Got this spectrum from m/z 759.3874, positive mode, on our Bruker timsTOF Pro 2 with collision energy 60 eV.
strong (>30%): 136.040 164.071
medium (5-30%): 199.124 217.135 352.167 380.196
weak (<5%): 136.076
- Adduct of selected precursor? [2M+H]+
- Which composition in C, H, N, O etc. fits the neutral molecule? C22H25N3O3
- Peak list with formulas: 380.196 C22H26N3O3+; 352.167 C20H22N3O3+; 217.135 C13H17N2O+; 199.124 C13H15N2+; 164.071 C9H10NO2+; 136.040 C7H6NO2+
- Proposed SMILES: CCOc1nc(C)ccc1C(=O)N1CCC(C2C(=O)Nc3ccccc32)CC1
